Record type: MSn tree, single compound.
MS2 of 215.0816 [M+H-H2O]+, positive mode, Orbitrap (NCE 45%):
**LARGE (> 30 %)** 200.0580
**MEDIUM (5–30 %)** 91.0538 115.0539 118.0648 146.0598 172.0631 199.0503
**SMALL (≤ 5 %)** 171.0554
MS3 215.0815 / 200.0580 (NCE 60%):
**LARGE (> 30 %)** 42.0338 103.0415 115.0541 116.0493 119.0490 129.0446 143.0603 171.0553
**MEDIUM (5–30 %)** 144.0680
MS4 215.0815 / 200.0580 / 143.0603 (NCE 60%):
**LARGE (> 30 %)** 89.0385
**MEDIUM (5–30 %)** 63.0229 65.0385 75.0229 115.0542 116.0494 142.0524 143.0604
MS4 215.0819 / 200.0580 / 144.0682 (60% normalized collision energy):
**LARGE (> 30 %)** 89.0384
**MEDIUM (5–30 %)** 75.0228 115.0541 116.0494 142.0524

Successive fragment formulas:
C12H11N2O2+, minus CH3 gives C11H8N2O2+, minus C2HO2 gives C9H7N2+
C12H11N2O2+, minus CH3 gives C11H8N2O2+, minus C2O2 gives C9H8N2+
1. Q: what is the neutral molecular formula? C12H12N2O3
2. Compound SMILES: COc1ccccc1-c1nn(C)cc1C(=O)O
